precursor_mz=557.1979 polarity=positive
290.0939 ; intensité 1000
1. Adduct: [2M+Na]+
2. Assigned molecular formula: C12H17N3O2S
3. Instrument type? Bruker timsTOF Pro 2
4. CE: stepped 20/40/60 eV
5. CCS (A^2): 220.1
